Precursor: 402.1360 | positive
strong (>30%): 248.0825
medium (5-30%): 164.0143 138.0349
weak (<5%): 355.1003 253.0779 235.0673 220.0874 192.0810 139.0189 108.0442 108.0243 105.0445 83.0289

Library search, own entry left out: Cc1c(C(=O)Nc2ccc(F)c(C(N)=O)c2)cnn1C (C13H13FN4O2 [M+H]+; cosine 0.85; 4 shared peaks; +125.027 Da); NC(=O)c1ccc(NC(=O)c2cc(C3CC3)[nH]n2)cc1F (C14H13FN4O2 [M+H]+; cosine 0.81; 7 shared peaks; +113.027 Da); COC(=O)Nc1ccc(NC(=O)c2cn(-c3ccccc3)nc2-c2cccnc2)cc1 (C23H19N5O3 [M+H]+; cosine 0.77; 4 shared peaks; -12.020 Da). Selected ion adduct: [M+H]+. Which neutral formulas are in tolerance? C15H24N5O4PS (+0.2 ppm), C22H16FN5O2 (-0.2 ppm), C17H19F4N5S (-2.5 ppm); 71 CHNOPSFCl formulas within 5 ppm. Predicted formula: C22H16FN5O2. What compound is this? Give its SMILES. NC(=O)c1cc(NC(=O)c2cn(-c3ccccc3)nc2-c2ccncc2)ccc1F. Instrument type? Orbitrap ID-X. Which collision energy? 60% (normalized).
